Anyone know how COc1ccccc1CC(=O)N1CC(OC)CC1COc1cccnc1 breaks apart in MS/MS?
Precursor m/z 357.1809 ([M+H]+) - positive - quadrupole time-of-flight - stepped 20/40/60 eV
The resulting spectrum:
s [above 30% of base peak]	262.1444
m [5-30%]	121.0653; 91.0546; 82.0657
w [below 5%]	216.1026; 114.0918
Ion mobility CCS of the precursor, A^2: 176.8
